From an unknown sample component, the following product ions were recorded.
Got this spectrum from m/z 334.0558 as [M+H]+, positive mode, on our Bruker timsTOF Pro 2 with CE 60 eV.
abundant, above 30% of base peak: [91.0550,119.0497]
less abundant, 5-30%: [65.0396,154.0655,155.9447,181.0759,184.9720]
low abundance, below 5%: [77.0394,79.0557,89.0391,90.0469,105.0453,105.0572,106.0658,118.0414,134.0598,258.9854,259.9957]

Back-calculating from [M+H]+, 334.0558 - 1.0073 yields a neutral mass of 333.0485 Da.
The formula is C15H16BrN3O (+2.6 ppm, RDBE 9).
Peak-by-peak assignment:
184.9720 C6H6BrN2+, loss of C9H11NO
181.0759 C12H9N2+, loss of C3H8BrNO
155.9447 C5H3BrN+, loss of C10H14N2O
119.0497 C8H7O+, loss of C7H10BrN3
106.0658 C7H8N+, loss of C8H9BrN2O
91.0550 C7H7+, loss of C8H10BrN3O; benzyl/tropylium
77.0394 C6H5+, loss of C9H12BrN3O; phenyl
Fragments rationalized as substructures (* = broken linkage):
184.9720 *CNc1ncccc1Br
181.0759 *c1cccc(CNc2ncccc2*)c1
155.9447 *c1ncccc1Br
119.0497 *Cc1cccc(C(*)=O)c1
This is 3-{[(3-bromopyridin-2-yl)amino]methyl}-N-ethylbenzamide (C15H16BrN3O): CCNC(=O)c1cccc(CNc2ncccc2Br)c1
